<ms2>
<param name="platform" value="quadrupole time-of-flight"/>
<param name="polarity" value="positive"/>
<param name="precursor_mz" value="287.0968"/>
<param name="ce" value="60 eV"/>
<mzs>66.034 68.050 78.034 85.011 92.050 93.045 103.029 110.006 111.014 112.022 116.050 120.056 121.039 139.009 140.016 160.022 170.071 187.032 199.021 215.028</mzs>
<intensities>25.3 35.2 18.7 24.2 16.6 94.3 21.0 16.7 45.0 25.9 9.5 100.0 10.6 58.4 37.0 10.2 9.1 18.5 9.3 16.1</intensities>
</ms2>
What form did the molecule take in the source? [M+H]+. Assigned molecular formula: C14H14N4OS. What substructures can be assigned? thiophene, pyrazole, pyrimidine. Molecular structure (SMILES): CCn1nccc1C=Cc1nc(=O)c2c(C)csc2[nH]1.
